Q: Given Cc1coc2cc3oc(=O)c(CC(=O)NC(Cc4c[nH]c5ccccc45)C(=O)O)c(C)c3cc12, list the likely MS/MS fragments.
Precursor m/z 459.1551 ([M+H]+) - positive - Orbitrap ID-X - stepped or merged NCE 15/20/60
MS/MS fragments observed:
143.0852:27 171.0802:27 199.0750:138 227.0700:999 255.0649:916
